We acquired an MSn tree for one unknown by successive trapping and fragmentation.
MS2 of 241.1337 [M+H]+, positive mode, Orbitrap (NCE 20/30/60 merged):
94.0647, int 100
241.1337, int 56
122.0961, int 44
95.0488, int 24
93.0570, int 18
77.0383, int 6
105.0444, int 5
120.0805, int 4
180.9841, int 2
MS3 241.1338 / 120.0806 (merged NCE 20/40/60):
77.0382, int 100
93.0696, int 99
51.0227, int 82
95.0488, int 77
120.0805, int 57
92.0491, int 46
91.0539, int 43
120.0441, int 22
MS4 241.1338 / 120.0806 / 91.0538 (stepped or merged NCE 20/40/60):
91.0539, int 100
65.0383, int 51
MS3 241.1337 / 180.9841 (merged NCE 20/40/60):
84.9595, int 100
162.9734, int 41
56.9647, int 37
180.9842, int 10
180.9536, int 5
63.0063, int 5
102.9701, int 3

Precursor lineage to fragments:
C15H17N2O+, minus C7H7NO gives C8H10N+, minus CH3N gives C7H7+
From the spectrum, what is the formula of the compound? C15H16N2O. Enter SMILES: CCc1ccc(NC(=O)Nc2ccccc2)cc1. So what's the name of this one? INH14.
